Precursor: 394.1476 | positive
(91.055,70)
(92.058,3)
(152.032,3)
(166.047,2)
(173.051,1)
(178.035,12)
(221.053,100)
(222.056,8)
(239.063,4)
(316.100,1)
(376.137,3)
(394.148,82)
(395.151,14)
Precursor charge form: [M+H]+. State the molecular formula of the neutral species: C21H17F2N5O. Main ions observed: 376.137 C21H16F2N5+; 221.053 C11H7F2N2O+; 178.035 C9H4F2N2+; 91.055 C7H7+. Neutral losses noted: H2O (water) to 376.137. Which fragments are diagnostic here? 91.055 = benzyl/tropylium. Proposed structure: Cc1cc(C(=O)Nc2cnn(Cc3ccccc3)c2)nn1-c1ccc(F)cc1F. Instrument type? Bruker timsTOF Pro 2. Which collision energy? stepped 20/40/60 eV. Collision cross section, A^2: 203.8.
